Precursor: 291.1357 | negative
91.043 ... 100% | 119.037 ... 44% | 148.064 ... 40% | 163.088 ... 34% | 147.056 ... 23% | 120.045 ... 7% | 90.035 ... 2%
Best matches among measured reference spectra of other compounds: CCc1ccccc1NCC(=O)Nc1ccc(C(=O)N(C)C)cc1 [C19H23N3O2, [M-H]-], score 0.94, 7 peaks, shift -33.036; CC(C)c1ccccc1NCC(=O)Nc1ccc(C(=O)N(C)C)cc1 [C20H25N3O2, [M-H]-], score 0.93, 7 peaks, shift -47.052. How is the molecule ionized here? [M-H]-. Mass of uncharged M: 292.1423. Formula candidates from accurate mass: C15H20N2O4 (+2.3 ppm), C9H21N6O3P (+5.8 ppm), C13H17FN6O (-6.2 ppm); 23 CHNOPSFCl formulas within 10 ppm. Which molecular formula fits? C15H20N2O4. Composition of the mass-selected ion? C15H19N2O4-. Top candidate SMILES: N(C)(C)C(=O)c1ccc(NC(=O)CC(C)(C)C(=O)O)cc1. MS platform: Bruker timsTOF Pro 2. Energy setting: 60 eV. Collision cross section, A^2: 177.5.
